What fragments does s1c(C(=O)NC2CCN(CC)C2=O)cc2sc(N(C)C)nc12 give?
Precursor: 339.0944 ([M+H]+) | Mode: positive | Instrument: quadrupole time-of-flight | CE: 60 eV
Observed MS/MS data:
strong (>30%): 88.022 183.005 [C7H7N2S2+] 196.984 [C7H5N2OS2+]
medium (5-30%): 112.951 139.033 168.989 [C6H5N2S2+] 210.999 [C8H7N2OS2+] 254.043 [C10H12N3OS2+]
CCS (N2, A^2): 187.8
